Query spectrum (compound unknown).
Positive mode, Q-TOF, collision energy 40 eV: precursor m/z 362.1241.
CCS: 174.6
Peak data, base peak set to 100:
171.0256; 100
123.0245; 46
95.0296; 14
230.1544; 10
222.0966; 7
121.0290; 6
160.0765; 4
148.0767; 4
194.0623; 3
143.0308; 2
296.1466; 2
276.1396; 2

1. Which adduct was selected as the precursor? [M+H]+
2. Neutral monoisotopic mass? 361.1159
3. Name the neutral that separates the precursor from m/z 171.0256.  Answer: C8H17NO2S
4. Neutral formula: C16H21F2NO4S
5. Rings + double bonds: 6
6. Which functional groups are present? amide; benzene ring
7. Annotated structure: CCC1(CC)CN(C(=O)c2ccccc2OC(F)F)CCS1(=O)=O
